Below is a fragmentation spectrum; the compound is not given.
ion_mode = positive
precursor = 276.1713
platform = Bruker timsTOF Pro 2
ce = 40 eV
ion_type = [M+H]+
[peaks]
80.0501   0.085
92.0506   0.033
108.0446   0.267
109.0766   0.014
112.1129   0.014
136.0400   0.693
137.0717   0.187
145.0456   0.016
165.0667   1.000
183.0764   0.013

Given [M+H]+, one obtains M = 276.1713 - 1.0073 = 275.1640 Da.
Even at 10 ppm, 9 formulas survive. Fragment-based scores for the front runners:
C8H21N9S -0.1 ppm, 99%
C15H21N3O2 +2.3 ppm, 99%
C13H26NO3P -3.7 ppm, 56%
C10H22ClN7 +5.5 ppm, 97%
C8H18FN9O +8.0 ppm, 99%
The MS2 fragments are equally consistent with C15H21N3O2 and with C8H21N9S; C15H21N3O2 is the formula (+2.3 ppm, RDBE 7).
Key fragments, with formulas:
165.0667 C8H9N2O2+, loss of C7H13N
137.0717 C7H9N2O+, loss of C8H13NO
136.0400 C7H6NO2+, loss of C8H16N2
108.0446 C6H6NO+, loss of C9H16N2O
80.0501 C5H6N+, loss of C10H16N2O2
Spectrum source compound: C=CC1CCN(C(=O)c2c(C)c(C)nn(C)c2=O)CC1, C15H21N3O2.
